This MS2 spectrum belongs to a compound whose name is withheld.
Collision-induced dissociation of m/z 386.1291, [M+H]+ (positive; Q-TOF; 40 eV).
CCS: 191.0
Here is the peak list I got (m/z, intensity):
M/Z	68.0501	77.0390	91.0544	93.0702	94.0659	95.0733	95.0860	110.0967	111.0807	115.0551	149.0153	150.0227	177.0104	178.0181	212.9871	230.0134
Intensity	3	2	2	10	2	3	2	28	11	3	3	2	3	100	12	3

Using [M+H]+, the arithmetic 386.1291 - 1.0073 gives 385.1218 Da for M.
Accurate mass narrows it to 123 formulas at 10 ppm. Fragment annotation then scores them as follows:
C19H25Cl2NO3 +1.8 ppm, 100%
C18H25ClNO4P +2.2 ppm, 100%
C18H19N5O3S +2.5 ppm, 100%
C14H24FNO8S +3.0 ppm, 100%
The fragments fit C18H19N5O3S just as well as C19H25Cl2NO3, but the true formula is C19H25Cl2NO3 (+1.8 ppm, RDBE 7).
Main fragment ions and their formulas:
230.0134 C10H10Cl2NO+, loss of C9H16O2
212.9871 C10H7Cl2O+, loss of C9H19NO2
177.0104 C10H6ClO+, loss of C9H20ClNO2
149.0153 C9H6Cl+, loss of C10H20ClNO3
111.0807 C7H11O+, loss of C12H15Cl2NO2
110.0967 C7H12N+, loss of C12H14Cl2O3
93.0702 C7H9+, loss of C12H17Cl2NO3
Note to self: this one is CCOC1CC(O)(CNC(=O)C2CC2c2cccc(Cl)c2Cl)C1(C)C, C19H25Cl2NO3.
